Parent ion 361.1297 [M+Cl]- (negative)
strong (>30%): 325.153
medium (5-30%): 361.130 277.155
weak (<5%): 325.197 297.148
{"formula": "C15H18N8O", "fragments": "325.153 C15H17N8O-", "groups": "amide; tertiary amine; pyridine; pyrrolidine; imidazole", "smiles": "CN1CC(NC(=O)c2ccn3nnnc3c2)C(c2cncn2C)C1", "instrument": "Orbitrap ID-X", "collision_energy": "NCE 15%"}
